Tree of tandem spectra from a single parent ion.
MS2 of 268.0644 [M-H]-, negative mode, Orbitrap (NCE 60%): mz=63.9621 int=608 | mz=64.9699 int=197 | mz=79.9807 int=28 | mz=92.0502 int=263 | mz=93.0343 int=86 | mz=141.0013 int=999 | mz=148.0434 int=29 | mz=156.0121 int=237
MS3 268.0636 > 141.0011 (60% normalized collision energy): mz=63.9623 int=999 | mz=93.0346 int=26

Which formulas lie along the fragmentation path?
C12H14NO4S- -(C6H9NO2)-> C6H5O2S-
1. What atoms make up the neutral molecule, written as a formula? C12H15NO4S
2. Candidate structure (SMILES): O=C(O)C1CCN(S(=O)(=O)c2ccccc2)CC1
